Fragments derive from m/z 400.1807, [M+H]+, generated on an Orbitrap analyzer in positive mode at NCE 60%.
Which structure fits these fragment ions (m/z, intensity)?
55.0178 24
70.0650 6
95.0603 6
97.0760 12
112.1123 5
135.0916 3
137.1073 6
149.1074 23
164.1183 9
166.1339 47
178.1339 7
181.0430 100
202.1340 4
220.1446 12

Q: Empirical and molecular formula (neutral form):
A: C20H25N5O2S
Q: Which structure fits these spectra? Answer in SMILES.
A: Cc1cc(C2CCCN(C(=O)CCn3cnc4sc(C)c(C)c4c3=O)C2)n[nH]1
